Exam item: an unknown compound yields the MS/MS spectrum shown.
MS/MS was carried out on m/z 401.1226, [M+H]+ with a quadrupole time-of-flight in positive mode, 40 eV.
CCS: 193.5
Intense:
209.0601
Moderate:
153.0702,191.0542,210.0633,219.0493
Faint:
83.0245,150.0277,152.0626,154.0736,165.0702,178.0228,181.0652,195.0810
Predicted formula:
C20H15F3N4O2
Structure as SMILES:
O=C(c1oc2c(ccc3ccccc32)c1C)N1CCn2c(nnc2C(F)(F)F)C1
